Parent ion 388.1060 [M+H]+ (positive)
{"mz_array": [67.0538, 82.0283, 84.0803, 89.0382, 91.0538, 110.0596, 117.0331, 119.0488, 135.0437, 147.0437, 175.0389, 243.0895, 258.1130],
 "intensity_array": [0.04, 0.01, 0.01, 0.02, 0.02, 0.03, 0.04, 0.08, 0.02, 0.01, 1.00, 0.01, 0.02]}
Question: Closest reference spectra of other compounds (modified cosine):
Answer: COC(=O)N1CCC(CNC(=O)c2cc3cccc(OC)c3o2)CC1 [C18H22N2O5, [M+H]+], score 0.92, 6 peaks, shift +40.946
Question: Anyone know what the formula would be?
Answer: C19H18ClN3O4
Question: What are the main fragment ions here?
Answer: 175.0389 C10H7O3+; 119.0488 C8H7O+; 117.0331 C8H5O+; 110.0596 C6H8NO+; 67.0538 C5H7+
Question: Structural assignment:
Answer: COc1cccc2cc(C(=O)N3CCCC(Oc4ncc(Cl)cn4)C3)oc12
Question: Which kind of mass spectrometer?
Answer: Orbitrap ID-X
Question: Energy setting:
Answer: NCE 60%
